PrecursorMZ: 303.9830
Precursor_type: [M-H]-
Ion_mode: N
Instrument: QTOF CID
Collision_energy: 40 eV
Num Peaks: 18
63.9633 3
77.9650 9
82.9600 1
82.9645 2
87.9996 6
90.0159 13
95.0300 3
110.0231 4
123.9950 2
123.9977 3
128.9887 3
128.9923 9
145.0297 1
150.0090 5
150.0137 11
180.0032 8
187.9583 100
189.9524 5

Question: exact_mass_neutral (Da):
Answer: 304.9900
Question: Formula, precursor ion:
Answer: C9H7ClF4NO2S-
Question: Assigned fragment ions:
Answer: 187.9583 C6H3ClNO2S-; 110.0231 C3H3F3N-; 95.0300 C6H4F-; 90.0159 C3H2F2N-; 77.9650 NO2S-
Question: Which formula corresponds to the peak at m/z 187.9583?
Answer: C6H3ClNO2S-
Question: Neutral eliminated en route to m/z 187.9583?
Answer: C3H4F4
Question: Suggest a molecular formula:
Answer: C9H8ClF4NO2S
Question: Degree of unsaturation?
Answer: 4
Question: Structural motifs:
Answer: sulfonamide; benzene ring; trifluoromethyl; aryl fluoride; aryl chloride
Question: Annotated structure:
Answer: O=S(=O)(NCCC(F)(F)F)c1c(F)cccc1Cl
